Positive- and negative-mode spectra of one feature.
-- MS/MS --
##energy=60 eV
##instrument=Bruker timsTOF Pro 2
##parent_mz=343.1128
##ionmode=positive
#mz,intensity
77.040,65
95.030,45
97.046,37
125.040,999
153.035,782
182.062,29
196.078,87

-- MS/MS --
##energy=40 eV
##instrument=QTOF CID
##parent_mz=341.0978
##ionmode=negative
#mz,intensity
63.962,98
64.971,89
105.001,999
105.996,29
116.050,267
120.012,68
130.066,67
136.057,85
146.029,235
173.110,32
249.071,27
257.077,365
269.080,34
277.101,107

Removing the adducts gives 342.1055 from 343.1128 as [M+H]+; 342.1051 from 341.0978 as [M-H]-.
{"formula": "C15H19FN2O4S", "fragments": "from the [M+H]+ precursor, 196.078 C10H11FNO2+; 153.035 C8H6FO2+; 125.040 C7H6FO+; 97.046 C6H6F+; 95.030 C6H4F+", "smiles": "O=C(O)c1ccc(CN2CCN(S(=O)(=O)C3CC3)CC2)c(F)c1", "name": "4-{[4-(cyclopropanesulfonyl)piperazin-1-yl]methyl}-3-fluorobenzoic acid"}
